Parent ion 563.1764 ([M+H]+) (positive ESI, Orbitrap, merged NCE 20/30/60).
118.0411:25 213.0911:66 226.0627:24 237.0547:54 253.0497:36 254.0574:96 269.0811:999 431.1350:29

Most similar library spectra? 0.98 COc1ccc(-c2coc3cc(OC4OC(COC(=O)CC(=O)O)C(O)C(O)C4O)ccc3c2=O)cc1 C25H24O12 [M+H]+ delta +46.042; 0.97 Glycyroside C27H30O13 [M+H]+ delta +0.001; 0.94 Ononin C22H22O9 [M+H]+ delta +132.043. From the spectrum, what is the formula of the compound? C27H30O13. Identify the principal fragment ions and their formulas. 269.0811 C16H13O4+, 254.0574 C15H10O4+, 253.0497 C15H9O4+, 237.0547 C15H9O3+. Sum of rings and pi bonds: 13. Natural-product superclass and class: Shikimates and Phenylpropanoids; Isoflavonoids. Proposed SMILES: OCC1(O)COC(OCC2OC(Oc3ccc4c(=O)c(-c5ccc(OC)cc5)coc4c3)C(O)C(O)C2O)C1O. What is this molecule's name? 4'-Methoxy-7-[6-O-D-apio-beta-D-furanosyl-beta-D-glucopyranosyloxy]isoflavone.
